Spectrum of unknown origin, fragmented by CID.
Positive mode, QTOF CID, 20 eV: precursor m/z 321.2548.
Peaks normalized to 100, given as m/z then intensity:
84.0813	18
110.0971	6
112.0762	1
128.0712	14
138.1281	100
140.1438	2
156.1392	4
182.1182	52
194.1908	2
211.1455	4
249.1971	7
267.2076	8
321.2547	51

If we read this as [M+H]+, the neutral should be 321.2548 - 1.0073 = 320.2475 Da.
My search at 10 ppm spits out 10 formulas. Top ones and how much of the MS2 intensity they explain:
C12H32N8S +1.4 ppm, 63%
C19H32N2O2 +3.6 ppm, 100%
C14H30F2N6 -7.7 ppm, 59%
C12H29FN8O +8.4 ppm, 63%
The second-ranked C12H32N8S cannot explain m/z 128.0712, whereas C19H32N2O2 assigns it as C6H10NO2+.
Assigned: C19H32N2O2; ppm error +3.6; rings + double bonds 5.
Candidate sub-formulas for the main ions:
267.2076 C15H27N2O2+, loss of C4H6
249.1971 C15H25N2O+, loss of C4H8O
182.1182 C10H16NO2+, loss of C9H17N
138.1281 C9H16N+, loss of C10H17NO2
128.0712 C6H10NO2+, loss of C13H23N
110.0971 C7H12N+, loss of C12H21NO2
84.0813 C5H10N+, loss of C14H23NO2; tetrahydropyridinium (piperidine type)
The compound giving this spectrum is 3-cyclobutoxy-N-[(1R,2S)-2-cyclohexylcyclopropyl]piperidine-1-carboxamide, C19H32N2O2, SMILES O=C(NC1CC1C1CCCCC1)N1CCCC(OC2CCC2)C1.
